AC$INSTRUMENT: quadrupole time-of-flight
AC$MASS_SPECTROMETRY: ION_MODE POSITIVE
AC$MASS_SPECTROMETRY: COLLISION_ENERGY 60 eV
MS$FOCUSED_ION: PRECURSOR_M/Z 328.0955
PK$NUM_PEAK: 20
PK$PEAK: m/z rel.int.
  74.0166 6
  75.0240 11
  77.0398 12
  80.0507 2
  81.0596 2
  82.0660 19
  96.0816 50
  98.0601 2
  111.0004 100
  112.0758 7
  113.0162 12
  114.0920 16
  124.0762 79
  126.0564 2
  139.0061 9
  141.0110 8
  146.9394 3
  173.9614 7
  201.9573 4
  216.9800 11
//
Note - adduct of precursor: [M+H]+. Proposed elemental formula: C15H18ClNO5. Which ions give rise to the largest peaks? 124.0762 C7H10NO+; 114.0920 C6H12NO+; 111.0004 C6H4Cl+; 96.0816 C6H10N+; 82.0660 C5H8N+. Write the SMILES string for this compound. COCC1(C(=O)O)CCCN1C(=O)COc1ccc(Cl)cc1.
